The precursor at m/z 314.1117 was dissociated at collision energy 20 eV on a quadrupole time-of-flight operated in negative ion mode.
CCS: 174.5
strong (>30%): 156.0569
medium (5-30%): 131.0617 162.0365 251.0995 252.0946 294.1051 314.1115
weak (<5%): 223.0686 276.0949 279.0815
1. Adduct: [M-H]-
2. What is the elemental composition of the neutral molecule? C17H15F2N3O
3. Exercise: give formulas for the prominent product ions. 294.1051 C17H13FN3O-, 252.0946 C15H11FN3-, 156.0569 C9H6N3-
4. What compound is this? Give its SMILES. Cc1c(C(=O)NC(C)c2ccc(F)cc2F)ccc2cncn12
